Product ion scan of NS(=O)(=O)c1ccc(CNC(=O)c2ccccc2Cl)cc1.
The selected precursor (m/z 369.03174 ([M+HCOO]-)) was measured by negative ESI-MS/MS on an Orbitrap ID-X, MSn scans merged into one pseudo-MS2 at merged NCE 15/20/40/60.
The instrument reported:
41.99834/41 61.97055/5 63.96235/4 77.96549/3 78.97335/6 79.98114/9 92.05056/11 156.01234/33 211.01800/34 323.02601/100
